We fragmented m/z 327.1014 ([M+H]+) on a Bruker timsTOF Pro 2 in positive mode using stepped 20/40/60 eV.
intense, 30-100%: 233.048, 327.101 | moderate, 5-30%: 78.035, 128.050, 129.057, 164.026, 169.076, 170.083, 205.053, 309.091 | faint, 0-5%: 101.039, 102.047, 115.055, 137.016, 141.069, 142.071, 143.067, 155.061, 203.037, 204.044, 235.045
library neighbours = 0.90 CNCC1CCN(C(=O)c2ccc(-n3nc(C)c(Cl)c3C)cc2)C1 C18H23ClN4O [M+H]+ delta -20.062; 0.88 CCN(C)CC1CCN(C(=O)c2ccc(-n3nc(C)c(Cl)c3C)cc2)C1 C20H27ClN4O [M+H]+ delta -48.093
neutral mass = 326.0934
formula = C17H15ClN4O
fragments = 309.091 C17H14ClN4+, 233.048 C12H10ClN2O+, 205.053 C11H10ClN2+, 203.037 C11H8ClN2+, 170.083 C11H10N2+, 169.076 C11H9N2+, 155.061 C10H7N2+, 78.035 C5H4N+
neutral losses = H2O (water) to 309.091
name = 4-(4-chloro-3,5-dimethyl-1H-pyrazol-1-yl)-N-(pyridin-2-yl)benzamide
smiles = n1(-c2ccc(C(=O)Nc3ccccn3)cc2)nc(C)c(Cl)c1C
